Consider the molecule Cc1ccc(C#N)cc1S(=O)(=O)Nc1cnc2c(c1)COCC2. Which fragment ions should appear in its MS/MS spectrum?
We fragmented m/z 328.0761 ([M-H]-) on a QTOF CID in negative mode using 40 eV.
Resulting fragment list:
idx,ProductMz,rel. int.,Ion
1,132.0451,81,C8H6NO-
2,134.0066,177,C7H4NS-
3,148.0638,117,C8H8N2O-
4,149.0716,289,C8H9N2O-
5,162.0017,999,C8H4NOS-
6,167.0610,79,
7,207.0923,125,
8,219.0799,80,
9,234.1033,459,
10,264.1146,148,
11,298.0652,538,C15H12N3O2S-
12,328.0755,363,C16H14N3O3S-
Collision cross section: 174.0
